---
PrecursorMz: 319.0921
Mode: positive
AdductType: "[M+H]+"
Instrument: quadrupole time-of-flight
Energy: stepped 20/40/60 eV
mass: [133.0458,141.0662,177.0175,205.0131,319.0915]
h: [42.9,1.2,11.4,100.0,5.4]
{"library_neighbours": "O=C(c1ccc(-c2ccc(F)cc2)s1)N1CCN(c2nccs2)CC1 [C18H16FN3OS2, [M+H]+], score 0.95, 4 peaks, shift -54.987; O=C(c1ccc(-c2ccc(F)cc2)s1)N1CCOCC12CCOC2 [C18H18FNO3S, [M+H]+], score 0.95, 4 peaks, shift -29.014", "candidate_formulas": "C24H11F (+1.1 ppm), C7H17F2N6O2PS (+2.8 ppm), C16H15FN2O2S (+3.1 ppm), C11H13F3N6S (-8.3 ppm), C15H23ClOS2 (-9.6 ppm); 74 CHNOPSFCl formulas within 10 ppm", "formula": "C16H15FN2O2S", "groups": "amide, benzene ring, pyrrolidine, thiophene, aryl fluoride", "name": "1-[3-(4-fluorophenyl)thiophene-2-carbonyl]pyrrolidine-3-carboxamide", "smiles": "NC(=O)C1CCN(C(=O)c2sccc2-c2ccc(F)cc2)C1"}
